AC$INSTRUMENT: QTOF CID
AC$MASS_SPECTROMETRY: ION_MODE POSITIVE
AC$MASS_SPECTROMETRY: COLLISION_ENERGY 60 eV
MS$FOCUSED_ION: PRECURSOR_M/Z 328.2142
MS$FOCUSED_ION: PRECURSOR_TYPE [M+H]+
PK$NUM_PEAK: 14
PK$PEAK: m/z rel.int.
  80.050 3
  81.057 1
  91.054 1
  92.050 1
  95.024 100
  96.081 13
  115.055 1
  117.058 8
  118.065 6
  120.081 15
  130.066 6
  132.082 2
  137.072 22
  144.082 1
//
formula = C18H25N5O
fragments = 137.072 C7H9N2O+, 120.081 C8H10N+, 117.058 C8H7N+, 96.081 C6H10N+, 95.024 C4H3N2O+
name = N-{[(2R,3S)-1-methyl-2-(pyridin-3-yl)pyrrolidin-3-yl]methyl}-1-propyl-1H-pyrazole-4-carboxamide
smiles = CCCn1cc(C(=O)NCC2CCN(C)C2c2cccnc2)cn1
